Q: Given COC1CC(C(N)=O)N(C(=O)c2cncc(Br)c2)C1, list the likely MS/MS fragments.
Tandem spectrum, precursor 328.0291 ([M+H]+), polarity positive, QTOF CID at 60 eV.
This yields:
155.9449 (100), 183.9398 (11), 76.0188 (7), 128.9344 (4)
CCS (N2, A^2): 165.1
